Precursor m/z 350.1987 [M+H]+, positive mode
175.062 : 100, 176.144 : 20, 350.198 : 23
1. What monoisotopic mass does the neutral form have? 349.1903
2. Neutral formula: C20H23N5O
3. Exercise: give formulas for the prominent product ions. 176.144 C12H18N+, 175.062 C8H7N4O+
4. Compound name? 2,5-dimethyl-N-{2-methyl-[1,2,4]triazolo[1,5-a]pyridin-6-yl}-3-phenylpyrrolidine-1-carboxamide
5. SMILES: Cc1nc2ccc(NC(=O)N3C(C)CC(c4ccccc4)C3C)cn2n1
6. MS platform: Bruker timsTOF Pro 2
7. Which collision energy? 20 eV
